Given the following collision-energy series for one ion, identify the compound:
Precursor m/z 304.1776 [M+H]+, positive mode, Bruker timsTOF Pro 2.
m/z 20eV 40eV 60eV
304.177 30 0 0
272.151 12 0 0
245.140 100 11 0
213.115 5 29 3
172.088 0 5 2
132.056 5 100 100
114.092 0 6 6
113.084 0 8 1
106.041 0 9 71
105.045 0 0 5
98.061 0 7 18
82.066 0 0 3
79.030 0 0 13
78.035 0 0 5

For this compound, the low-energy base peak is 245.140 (C13H17N4O+) and the high-energy base peak is 132.056 (C7H6N3+).
1. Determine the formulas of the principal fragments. 272.151 C14H18N5O+, 245.140 C13H17N4O+, 213.115 C12H13N4+, 132.056 C7H6N3+, 98.061 C5H8NO+
2. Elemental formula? C15H21N5O2
3. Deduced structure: CNC(=O)C1(COC)CCCN1Cc1cn2cccnc2n1
